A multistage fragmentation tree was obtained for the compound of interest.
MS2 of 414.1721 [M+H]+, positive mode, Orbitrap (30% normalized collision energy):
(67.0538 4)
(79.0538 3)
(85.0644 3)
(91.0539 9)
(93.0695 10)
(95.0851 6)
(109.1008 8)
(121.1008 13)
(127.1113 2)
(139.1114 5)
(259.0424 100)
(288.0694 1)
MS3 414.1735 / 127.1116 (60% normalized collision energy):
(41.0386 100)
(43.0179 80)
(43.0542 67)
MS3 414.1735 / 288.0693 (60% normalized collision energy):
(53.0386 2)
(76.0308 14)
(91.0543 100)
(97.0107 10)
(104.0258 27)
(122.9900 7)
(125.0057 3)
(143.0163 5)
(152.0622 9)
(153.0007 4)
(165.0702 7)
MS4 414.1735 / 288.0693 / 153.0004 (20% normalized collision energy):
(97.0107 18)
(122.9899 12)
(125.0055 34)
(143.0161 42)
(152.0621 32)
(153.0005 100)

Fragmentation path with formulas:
C23H28NO4S+, minus C15H13NO3S gives C8H15O+
C23H28NO4S+, minus C8H14O gives C15H14NO3S+, minus C8H9NO gives C7H5O2S+
1. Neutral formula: C23H27NO4S
2. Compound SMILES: CC1(CNC(=O)c2cccc(S(=O)(=O)Cc3ccccc3)c2)CCOC1C1CC1
